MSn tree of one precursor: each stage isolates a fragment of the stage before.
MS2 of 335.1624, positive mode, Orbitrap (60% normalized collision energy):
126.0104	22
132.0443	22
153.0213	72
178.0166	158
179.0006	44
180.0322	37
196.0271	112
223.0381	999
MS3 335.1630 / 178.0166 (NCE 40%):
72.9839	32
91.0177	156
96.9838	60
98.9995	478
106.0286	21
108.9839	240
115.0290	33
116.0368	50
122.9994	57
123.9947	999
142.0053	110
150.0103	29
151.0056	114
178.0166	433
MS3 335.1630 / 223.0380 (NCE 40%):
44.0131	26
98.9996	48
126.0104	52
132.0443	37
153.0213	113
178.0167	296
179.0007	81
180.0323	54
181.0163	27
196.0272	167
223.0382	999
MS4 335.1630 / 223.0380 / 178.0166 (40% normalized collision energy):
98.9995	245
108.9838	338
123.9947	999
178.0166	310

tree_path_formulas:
C17H24ClN4O+, minus C9H19NO gives C8H5ClN3+
C17H24ClN4O+, minus C8H16 gives C9H8ClN4O+, minus CH3NO gives C8H5ClN3+
Question: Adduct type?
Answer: [M+H]+
Question: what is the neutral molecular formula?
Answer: C17H23ClN4O
Question: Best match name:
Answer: 2-chloro-N-(1,1,3,3-tetramethylbutyl)-5-(4H-1,2,4-triazol-4-yl)benzamide
Question: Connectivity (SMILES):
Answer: CC(C)(C)CC(C)(C)NC(=O)c1cc(-n2cnnc2)ccc1Cl
